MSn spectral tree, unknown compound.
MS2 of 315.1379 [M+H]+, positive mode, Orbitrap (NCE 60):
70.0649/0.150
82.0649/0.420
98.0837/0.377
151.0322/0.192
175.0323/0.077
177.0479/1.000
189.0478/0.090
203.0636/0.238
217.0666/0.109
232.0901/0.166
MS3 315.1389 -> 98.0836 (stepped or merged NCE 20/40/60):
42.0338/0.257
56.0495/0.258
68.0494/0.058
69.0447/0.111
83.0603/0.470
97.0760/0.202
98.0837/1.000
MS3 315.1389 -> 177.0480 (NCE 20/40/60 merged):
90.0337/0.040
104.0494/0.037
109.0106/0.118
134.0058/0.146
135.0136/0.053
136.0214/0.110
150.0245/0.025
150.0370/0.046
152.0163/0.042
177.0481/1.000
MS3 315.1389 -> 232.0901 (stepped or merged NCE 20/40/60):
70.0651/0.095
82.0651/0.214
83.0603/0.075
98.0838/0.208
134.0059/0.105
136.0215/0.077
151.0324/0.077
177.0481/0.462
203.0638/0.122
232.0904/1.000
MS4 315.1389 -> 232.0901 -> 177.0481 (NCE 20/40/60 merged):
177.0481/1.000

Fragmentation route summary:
C15H19N6S+ -(C10H9N4S)-> C5H10N2+
C15H19N6S+ -(C6H10N4)-> C9H9N2S+
C15H19N6S+ -(C3H5N3)-> C12H14N3S+ -(C3H5N)-> C9H9N2S+
1. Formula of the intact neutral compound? C15H18N6S
2. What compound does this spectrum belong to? 3-{4-[(1-methyl-1H-1,2,4-triazol-5-yl)methyl]piperazin-1-yl}-1,2-benzothiazole
3. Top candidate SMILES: n1cnc(CN2CCN(c3nsc4ccccc34)CC2)n1C
